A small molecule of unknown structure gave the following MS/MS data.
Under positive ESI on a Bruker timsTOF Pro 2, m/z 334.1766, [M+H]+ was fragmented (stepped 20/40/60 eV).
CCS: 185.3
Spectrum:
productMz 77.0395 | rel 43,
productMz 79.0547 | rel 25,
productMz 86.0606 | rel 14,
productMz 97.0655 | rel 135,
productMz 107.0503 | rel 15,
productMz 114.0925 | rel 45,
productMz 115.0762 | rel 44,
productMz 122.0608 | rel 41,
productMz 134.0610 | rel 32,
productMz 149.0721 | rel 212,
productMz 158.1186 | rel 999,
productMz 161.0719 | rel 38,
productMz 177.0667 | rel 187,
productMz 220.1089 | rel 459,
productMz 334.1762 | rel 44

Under [M+H]+, neutral M equals 334.1766 - 1.0073 = 333.1693 Da.
31 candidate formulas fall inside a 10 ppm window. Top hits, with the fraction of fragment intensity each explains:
C17H23N3O4 +1.4 ppm, 99%
C12H24ClN7O2 +4.0 ppm, 80%
C11H24N7O3P +4.5 ppm, 90%
C10H20FN9O3 +6.0 ppm, 90%
C13H19N9O2 +9.5 ppm, 99%
Both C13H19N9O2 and C17H23N3O4 rationalize the MS/MS pattern to the same extent, and the correct formula is C17H23N3O4 (+1.4 ppm, RDBE 8).
Annotated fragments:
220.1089 C11H14N3O2+, loss of C6H10O2
177.0667 C9H9N2O2+, loss of C8H15NO2
158.1186 C8H16NO2+, loss of C9H8N2O2
149.0721 C8H9N2O+, loss of C9H15NO3
122.0608 C7H8NO+, loss of C10H16N2O3
115.0762 C6H11O2+, loss of C11H13N3O2
114.0925 C6H12NO+, loss of C11H12N2O3
97.0655 C6H9O+, loss of C11H15N3O3
77.0395 C6H5+, loss of C11H19N3O4; phenyl
Annotation: COc1ccc(-c2noc(CN(C)C3(CO)CCOCC3)n2)cc1, C17H23N3O4
